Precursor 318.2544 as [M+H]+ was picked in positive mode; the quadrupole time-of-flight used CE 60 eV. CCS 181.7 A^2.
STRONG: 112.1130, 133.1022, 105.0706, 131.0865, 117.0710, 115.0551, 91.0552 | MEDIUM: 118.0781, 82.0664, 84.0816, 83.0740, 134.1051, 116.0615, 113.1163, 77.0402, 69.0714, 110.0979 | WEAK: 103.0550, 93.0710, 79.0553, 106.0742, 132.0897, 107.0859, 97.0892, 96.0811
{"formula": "C19H31N3O", "groups": "tertiary amine; urea; benzene ring; piperidine", "smiles": "C1CN(C)CC(C)C1N(C)C(=O)NC(C)c1cc(C)ccc1C"}
